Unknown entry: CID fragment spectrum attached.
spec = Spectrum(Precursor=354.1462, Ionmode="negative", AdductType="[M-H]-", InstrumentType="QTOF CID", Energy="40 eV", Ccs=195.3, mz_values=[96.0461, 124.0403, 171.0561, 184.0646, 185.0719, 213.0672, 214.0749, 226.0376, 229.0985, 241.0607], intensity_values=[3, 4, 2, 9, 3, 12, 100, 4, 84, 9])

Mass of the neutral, [M-H]- basis: 354.1462 + 1.0073 = 355.1535 Da
Got 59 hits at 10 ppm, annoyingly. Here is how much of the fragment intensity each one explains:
C19H21N3O4 +0.8 ppm, 100%
C15H25F3NO3P +3.0 ppm, 100%
C17H26NO5P -3.9 ppm, 100%
C12H18FN9O3 +5.1 ppm, 100%
C18H24F2NO2P +6.2 ppm, 100%
Rather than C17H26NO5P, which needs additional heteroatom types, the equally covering C19H21N3O4 is selected (+0.8 ppm, RDBE 11).
Assigned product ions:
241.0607 C13H9N2O3-, loss of C6H11NO
229.0985 C13H13N2O2-, loss of C6H7NO2
214.0749 C12H10N2O2-, loss of C7H10NO2
213.0672 C12H9N2O2-, loss of C7H11NO2
184.0646 C11H8N2O-, loss of C8H12NO3
Annotation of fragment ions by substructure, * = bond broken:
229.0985 *Nc1cccc(-c2cc(OC)cc(OC)c2)n1
Candidate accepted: COc1cc(OC)cc(-c2cccc(NC(=O)C3CCNC(=O)C3)n2)c1, C19H21N3O4.
